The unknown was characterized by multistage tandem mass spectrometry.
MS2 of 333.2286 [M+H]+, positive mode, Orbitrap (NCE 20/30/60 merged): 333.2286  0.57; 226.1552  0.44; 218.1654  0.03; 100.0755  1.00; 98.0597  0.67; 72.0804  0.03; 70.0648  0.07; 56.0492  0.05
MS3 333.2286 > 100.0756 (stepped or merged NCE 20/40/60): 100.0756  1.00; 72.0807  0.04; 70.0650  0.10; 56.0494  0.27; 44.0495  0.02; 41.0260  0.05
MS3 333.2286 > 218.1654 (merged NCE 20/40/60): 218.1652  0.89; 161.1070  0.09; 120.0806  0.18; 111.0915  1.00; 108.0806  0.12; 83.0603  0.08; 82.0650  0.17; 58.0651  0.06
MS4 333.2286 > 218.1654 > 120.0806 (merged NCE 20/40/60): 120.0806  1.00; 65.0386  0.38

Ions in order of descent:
C18H29N4O2+ -(C13H19N3O)-> C5H10NO+
C18H29N4O2+ -(C5H9NO2)-> C13H20N3+ -(C5H10N2)-> C8H10N+
Molecular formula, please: C18H28N4O2
Structural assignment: Cc1cccc(CCN2CCN(C(=O)CN3CCOCC3)CC2)n1
